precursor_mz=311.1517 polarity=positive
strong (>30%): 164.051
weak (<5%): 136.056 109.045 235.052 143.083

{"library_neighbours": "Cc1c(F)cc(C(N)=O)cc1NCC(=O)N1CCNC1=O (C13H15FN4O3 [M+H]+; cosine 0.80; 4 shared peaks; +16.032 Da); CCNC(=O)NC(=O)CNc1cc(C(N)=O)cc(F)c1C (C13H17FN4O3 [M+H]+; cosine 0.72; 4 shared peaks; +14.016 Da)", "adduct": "[M+H]+", "candidate_formulas": "C15H23N2O3P (-0.7 ppm), C14H19FN4O3 (+1.0 ppm), C9H19F5N4O2 (+5.2 ppm); 32 CHNOPSFCl formulas within 10 ppm", "formula": "C14H19FN4O3", "smiles": "CCCNC(=O)NC(=O)CNc1cc(C(N)=O)cc(F)c1C", "name": "3-fluoro-4-methyl-5-({2-oxo-2-[(propylcarbamoyl)amino]ethyl}amino)benzamide", "instrument": "Bruker timsTOF Pro 2", "collision_energy": "40 eV", "ccs": "170.3"}
